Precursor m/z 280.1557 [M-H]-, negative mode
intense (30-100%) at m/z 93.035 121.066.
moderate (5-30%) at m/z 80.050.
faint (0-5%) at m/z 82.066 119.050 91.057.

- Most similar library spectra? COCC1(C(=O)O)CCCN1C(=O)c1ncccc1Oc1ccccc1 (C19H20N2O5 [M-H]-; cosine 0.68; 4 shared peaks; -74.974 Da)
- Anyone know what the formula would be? C15H23NO4
- What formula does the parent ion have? C15H22NO4-
- Which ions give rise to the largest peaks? 121.066 C8H9O-; 93.035 C6H5O-; 82.066 C5H8N-; 80.050 C5H6N-
- Structure, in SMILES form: COCC1(C(=O)O)CCCN1C(=O)C=C1CCCCC1
- Instrument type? Bruker timsTOF Pro 2
- Energy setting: 60 eV
- Collision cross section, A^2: 169.2
